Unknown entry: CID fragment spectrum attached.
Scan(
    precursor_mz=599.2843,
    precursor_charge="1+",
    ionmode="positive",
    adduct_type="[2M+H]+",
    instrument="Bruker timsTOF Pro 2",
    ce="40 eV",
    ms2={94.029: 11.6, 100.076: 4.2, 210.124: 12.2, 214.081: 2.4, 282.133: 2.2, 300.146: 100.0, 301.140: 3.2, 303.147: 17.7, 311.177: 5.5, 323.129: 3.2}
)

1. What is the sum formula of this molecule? C15H17N5O2
2. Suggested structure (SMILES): CC(C)C(O)Cn1cnc2c(nnn2-c2ccccc2)c1=O
